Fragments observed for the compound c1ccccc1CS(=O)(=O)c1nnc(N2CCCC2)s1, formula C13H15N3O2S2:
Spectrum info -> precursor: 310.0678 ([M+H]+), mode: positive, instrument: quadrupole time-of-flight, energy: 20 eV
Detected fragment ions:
mz: [91.0555, 97.0770, 246.1066, 310.0684]
intensity: [18, 13, 100, 62]
ion: ["C7H7+", null, null, "C13H16N3O2S2+"]
